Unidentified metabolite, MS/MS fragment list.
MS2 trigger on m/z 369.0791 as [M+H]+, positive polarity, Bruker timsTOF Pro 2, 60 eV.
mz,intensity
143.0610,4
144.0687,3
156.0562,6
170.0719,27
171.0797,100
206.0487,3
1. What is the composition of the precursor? C15H18ClN4O3S+
2. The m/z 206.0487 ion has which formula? C10H9ClN3+
3. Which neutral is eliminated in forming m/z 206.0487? C5H9NO3S
4. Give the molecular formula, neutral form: C15H17ClN4O3S
5. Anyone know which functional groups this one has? amide; sulfone; pyridine; pyrazole; aryl chloride
6. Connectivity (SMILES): c1(-n2nc(C)cc2C)ccc(Cl)c(C(=O)NC2CCS(=O)(=O)C2)n1
